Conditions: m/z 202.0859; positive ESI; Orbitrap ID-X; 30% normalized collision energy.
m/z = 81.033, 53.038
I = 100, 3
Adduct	[M+H-H2O]+
Neutral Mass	219.0895
Formula	C12H13NO3
Fragments	81.033 C5H5O+, 53.038 C4H5+
Groups	carboxylic acid; furan
Smiles	Cc1cc(C(=O)O)c(C)n1Cc1ccco1
Name	1-(2-furylmethyl)-2,5-dimethyl-1H-pyrrole-3-carboxylic acid
